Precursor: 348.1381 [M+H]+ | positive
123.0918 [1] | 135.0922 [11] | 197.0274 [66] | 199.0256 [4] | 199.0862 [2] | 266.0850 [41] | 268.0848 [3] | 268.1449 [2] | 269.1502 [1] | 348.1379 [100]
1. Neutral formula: C17H21N3O3S
2. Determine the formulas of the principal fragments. 266.0850 C13H16NO3S+, 197.0274 C9H9O3S+, 135.0922 C8H11N2+
3. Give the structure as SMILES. Cn1cc(C2CCCN2C(=O)c2cccc(CS(C)(=O)=O)c2)cn1
4. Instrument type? Bruker timsTOF Pro 2
5. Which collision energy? 20 eV
6. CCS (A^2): 172.2
